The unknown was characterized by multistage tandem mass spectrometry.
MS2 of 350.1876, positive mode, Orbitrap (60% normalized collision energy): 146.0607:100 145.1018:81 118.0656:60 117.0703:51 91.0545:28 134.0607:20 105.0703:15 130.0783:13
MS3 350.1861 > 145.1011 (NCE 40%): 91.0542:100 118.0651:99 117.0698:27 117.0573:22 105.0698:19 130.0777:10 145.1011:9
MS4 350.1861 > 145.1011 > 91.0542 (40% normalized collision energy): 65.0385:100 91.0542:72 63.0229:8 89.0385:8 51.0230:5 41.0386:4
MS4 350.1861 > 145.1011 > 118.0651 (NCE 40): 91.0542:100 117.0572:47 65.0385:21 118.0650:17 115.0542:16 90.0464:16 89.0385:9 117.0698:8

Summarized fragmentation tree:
C21H24N3O2+ -(C10H11N3O2)-> C11H13+ -(C4H6)-> C7H7+
Adduct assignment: [M+H]+
Elemental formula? C21H23N3O2
Annotated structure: O=C1Cc2cc(CNC(=O)NC3CCCCc4ccccc43)ccc2N1
